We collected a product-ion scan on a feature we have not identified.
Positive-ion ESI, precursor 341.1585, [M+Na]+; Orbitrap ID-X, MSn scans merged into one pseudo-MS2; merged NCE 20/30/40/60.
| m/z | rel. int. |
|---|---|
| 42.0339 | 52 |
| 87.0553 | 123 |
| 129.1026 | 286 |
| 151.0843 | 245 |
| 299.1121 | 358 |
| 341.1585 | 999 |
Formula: C16H22N4O3
Smiles: CCOc1ccc(-c2noc(CN(CC(N)=O)C(C)C)n2)cc1
